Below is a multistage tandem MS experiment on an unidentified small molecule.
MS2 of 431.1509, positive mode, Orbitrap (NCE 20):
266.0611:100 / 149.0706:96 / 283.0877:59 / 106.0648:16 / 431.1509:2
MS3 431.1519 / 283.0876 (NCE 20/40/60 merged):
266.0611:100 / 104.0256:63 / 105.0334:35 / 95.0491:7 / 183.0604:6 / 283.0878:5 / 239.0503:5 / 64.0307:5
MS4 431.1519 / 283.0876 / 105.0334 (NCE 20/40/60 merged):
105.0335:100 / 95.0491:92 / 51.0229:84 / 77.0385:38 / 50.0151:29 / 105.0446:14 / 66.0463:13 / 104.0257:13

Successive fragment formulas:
C24H20FN4O3+, minus C8H8N2O gives C16H12FN2O2+, minus C9H7FN2O gives C7H5O+
- Selected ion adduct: [M+H]+
- Candidate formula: C24H19FN4O3
- Structure, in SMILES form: c1ccc(C(=O)NCc2ccc(NC(N)=O)cc2)c(-c2ncc(-c3ccc(F)cc3)o2)c1
